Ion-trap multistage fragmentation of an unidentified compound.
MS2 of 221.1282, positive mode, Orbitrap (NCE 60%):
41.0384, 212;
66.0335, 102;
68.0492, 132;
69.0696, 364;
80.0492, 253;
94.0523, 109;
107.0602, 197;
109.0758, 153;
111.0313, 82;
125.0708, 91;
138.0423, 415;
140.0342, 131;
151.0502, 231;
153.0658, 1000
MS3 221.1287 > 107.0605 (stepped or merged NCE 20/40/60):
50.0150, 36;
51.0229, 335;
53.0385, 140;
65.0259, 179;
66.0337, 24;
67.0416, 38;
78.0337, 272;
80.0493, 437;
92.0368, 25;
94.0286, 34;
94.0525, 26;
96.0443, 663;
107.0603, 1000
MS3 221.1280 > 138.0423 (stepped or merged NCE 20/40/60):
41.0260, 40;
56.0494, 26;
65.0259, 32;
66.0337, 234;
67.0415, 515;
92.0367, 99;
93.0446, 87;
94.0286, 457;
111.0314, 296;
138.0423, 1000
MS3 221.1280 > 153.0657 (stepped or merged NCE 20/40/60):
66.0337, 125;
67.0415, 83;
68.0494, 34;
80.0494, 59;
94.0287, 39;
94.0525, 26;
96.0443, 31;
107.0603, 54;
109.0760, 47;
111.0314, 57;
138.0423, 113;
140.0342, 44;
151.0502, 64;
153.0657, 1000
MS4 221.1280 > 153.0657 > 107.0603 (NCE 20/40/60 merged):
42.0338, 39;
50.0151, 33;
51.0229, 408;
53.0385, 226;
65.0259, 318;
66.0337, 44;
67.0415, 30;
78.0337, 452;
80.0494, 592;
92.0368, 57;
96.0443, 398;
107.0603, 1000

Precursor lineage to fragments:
C12H17N2O2+ -(C6H10O2)-> C6H7N2+
C12H17N2O2+ -(C6H11)-> C6H6N2O2+
C12H17N2O2+ -(C5H8)-> C7H9N2O2+ -(CH2O2)-> C6H7N2+
Q: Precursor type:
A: [M+H]+
Q: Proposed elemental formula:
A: C12H16N2O2
Q: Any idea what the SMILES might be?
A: CN(c1cc(C(=O)O)ccn1)C1CCCC1
